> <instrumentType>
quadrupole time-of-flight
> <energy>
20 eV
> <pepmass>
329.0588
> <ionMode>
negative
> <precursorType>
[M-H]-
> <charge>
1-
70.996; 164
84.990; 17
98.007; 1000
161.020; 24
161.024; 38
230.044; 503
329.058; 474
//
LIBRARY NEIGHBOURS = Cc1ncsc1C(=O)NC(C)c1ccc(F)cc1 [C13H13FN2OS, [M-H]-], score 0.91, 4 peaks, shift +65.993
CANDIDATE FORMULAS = C12H18F3O3PS (-1.7 ppm), C19H10F4O (-2.1 ppm), C14H13F3N2O2S (+3.3 ppm); 98 CHNOPSFCl formulas within 10 ppm
FORMULA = C14H13F3N2O2S
GROUPS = amide, benzene ring, thiazole, trifluoromethyl
SMILES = Cc1ncsc1C(=O)NC(C)c1ccc(OC(F)(F)F)cc1
